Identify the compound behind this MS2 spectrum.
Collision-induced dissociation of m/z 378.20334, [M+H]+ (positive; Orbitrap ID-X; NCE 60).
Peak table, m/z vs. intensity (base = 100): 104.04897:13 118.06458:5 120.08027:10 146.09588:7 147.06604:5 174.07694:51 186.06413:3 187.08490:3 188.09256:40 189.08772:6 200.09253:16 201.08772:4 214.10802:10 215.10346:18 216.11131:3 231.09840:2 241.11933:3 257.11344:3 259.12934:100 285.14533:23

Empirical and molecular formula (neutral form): C20H23N7O. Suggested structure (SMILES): c1ccc(N2CCN(c3nc(N4CCOCC4)c4nccnc4n3)CC2)cc1.
